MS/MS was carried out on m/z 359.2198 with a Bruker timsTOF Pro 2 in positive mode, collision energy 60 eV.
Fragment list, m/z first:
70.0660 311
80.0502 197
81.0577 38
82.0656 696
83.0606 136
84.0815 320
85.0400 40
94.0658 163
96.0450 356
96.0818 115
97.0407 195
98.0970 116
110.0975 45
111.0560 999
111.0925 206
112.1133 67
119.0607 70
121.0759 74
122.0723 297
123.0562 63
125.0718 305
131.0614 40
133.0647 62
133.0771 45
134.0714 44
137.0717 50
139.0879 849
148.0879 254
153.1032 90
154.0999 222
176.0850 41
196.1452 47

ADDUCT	[M+H]+
PRECURSOR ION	C18H27N6O2+
FORMULA	C18H26N6O2
SMILES	Cc1c(-c2cc(CN3CCC4C(C3)NC(=O)N4C(C)C)on2)cnn1C
